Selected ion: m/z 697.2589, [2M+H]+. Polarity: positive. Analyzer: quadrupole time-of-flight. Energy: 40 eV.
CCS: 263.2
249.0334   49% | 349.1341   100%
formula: C16H20N4O3S
precursor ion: C32H41N8O6S2+
